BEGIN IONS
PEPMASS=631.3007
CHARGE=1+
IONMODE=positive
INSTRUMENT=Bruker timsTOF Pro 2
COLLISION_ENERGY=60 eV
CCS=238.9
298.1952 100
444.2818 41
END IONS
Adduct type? [2M+H]+
Elemental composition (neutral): C18H21NO4
